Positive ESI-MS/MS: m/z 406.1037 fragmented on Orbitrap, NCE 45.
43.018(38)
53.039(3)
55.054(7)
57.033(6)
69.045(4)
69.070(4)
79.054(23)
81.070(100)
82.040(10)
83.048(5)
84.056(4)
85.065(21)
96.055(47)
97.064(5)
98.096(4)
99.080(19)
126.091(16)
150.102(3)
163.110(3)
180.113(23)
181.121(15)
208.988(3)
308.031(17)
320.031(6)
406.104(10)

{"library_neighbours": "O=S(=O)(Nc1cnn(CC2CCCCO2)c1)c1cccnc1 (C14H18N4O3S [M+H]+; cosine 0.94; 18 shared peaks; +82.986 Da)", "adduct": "[M+H]+", "formula": "C16H18F3N3O4S", "groups": "sulfonamide, benzene ring, pyrazole, trifluoromethyl", "smiles": "O=S(=O)(Nc1cnn(CC2CCCCO2)c1)c1ccc(OC(F)(F)F)cc1"}
